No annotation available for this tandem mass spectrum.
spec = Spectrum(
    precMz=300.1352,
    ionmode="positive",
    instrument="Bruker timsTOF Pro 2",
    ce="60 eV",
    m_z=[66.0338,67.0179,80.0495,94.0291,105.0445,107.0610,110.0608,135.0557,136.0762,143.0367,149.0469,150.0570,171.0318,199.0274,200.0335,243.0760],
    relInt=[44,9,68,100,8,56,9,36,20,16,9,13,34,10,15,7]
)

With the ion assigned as [M+H]+, the free molecule has mass 300.1352 - 1.0073 = 299.1279.
Tolerance 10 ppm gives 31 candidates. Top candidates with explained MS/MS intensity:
C16H17N3O3 +3.1 ppm, 97%
C11H18ClN7O +6.0 ppm, 100%
C10H18N7O2P +6.6 ppm, 98%
C9H14FN9O2 +8.3 ppm, 95%
Rather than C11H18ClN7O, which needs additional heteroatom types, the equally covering C16H17N3O3 is selected (+3.1 ppm, RDBE 10).
Explaining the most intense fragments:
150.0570 C8H8NO2+, loss of C8H10N2O
149.0469 C8H7NO2+, loss of C8H11N2O
143.0367 C9H5NO+, loss of C7H13N2O2
136.0762 C8H10NO+, loss of C8H8N2O2
135.0557 C7H7N2O+, loss of C9H11NO2
110.0608 C6H8NO+, loss of C10H10N2O2
107.0610 C6H7N2+, loss of C10H11NO3
Substructures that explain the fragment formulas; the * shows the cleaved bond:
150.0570 *Oc1ccc2c(c1)N(*)CCO2
149.0469 *Oc1ccc2c(c1)N(*)CCO2
136.0762 *c1ccc2c(c1)N(*)CCO2
135.0557 *C(=O)c1cnc(C)nc1C
Taken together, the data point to COc1ccc2c(c1)N(C(=O)c1cnc(C)nc1C)CCO2 (C16H17N3O3).
